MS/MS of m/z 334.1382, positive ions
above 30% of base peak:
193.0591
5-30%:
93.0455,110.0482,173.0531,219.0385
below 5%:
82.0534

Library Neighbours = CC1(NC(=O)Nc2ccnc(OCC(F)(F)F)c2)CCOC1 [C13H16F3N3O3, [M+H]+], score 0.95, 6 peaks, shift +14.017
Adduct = [M+H]+
Candidate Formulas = C14H18F3N3O3 (+2.7 ppm), C12H20F5N3S (+3.3 ppm), C10H25FN3O4PS (+6.5 ppm); 53 CHNOPSFCl formulas within 10 ppm
Formula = C14H18F3N3O3
Precursor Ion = C14H19F3N3O3+
Fragments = 219.0385 C8H6F3N2O2+; 193.0591 C7H8F3N2O+
Groups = urea, pyridine, trifluoromethyl
Smiles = CC1(NC(=O)Nc2ccnc(OCC(F)(F)F)c2)CCOCC1
Instrument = Bruker timsTOF Pro 2
Collision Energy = 40 eV
Ccs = 180.4
